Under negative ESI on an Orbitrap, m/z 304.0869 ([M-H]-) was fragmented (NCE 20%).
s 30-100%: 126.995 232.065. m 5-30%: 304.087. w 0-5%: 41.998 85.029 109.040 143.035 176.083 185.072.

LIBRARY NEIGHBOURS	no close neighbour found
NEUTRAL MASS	305.0931
FORMULA	C15H16ClN3O2
PRECURSOR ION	C15H15ClN3O2-
SMILES	Cc1cc(CNC(=O)C(C)Oc2cccc(Cl)c2)ncn1
